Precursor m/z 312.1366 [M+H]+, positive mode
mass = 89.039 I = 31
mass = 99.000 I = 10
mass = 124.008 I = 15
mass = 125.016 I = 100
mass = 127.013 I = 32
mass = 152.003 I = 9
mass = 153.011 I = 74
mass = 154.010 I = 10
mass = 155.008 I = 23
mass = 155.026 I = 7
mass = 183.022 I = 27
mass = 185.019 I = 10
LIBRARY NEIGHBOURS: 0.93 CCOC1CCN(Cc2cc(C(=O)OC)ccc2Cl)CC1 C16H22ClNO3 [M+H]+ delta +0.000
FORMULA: C16H22ClNO3
FRAGMENTS: 183.022 C9H8ClO2+; 153.011 C8H6ClO+; 125.016 C7H6Cl+; 124.008 C7H5Cl+; 89.039 C7H5+
GROUPS: ester, alcohol, methoxy, tertiary amine, benzene ring, piperidine, aryl chloride
SMILES: COC(=O)c1ccc(Cl)c(CN2CCCC(C)(CO)C2)c1
INSTRUMENT: Bruker timsTOF Pro 2
COLLISION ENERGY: 60 eV
CCS: 171.4
